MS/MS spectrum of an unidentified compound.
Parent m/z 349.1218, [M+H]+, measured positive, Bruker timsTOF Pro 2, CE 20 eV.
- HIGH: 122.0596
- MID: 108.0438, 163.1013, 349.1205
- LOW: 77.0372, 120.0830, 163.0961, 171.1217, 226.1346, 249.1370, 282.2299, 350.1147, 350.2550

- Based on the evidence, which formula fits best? C17H20N2O4S
- What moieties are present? amide; methoxy; aniline nitrogen; sulfonamide; benzene ring
- SMILES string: c1(C)cc(NC(C)=O)cc(C)c1S(=O)(=O)Nc1ccc(OC)cc1
